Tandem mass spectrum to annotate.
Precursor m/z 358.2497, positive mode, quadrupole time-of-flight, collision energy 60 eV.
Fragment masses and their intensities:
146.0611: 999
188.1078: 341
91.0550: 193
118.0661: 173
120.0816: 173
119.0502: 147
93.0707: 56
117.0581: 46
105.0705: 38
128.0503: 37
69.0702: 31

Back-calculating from [M+H]+, 358.2497 - 1.0073 yields a neutral mass of 357.2424 Da.
Of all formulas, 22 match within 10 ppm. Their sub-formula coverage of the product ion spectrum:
C12H33FN7O2P +1.9 ppm, 53%
C21H31N3O2 +2.2 ppm, 100%
C14H28FN9O +6.5 ppm, 38%
C26H31N -9.0 ppm, 33%
Going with C21H31N3O2 here - most fragments fit it, +2.2 ppm off, RDBE 8.
Major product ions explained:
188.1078 C12H14NO+, loss of C9H18N2O
146.0611 C9H8NO+, loss of C12H24N2O
120.0816 C8H10N+, loss of C13H22N2O2
119.0502 C8H7O+, loss of C13H25N3O
118.0661 C8H8N+, loss of C13H24N2O2
93.0707 C7H9+, loss of C14H23N3O2
91.0550 C7H7+, loss of C14H25N3O2; benzyl/tropylium
The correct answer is 3-[4-(2,3-dihydro-1H-isoindol-2-yl)-4-oxobutyl]-1-(3,4-dimethylcyclohexyl)urea, C21H31N3O2, SMILES O=C(CCCNC(=O)NC1CCC(C)C(C)C1)N1Cc2ccccc2C1.
